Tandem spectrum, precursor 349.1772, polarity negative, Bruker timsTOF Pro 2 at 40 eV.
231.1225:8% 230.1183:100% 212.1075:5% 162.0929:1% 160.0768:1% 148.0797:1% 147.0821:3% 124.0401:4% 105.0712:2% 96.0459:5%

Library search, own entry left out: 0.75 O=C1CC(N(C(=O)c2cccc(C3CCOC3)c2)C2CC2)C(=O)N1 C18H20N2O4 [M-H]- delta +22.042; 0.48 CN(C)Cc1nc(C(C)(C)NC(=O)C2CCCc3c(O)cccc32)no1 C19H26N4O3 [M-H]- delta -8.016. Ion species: [M+HCOO]-. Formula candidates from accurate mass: C17H24N2O3 (+1.0 ppm), C15H26F2N2S (+1.7 ppm), C12H25ClN6O (+3.8 ppm), C16H29ClO3 (-5.0 ppm); 15 CHNOPSFCl formulas within 10 ppm. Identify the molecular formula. C17H24N2O3. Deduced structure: CNC(=O)CC1(O)CCCN(C(=O)c2cc(C)ccc2C)C1.
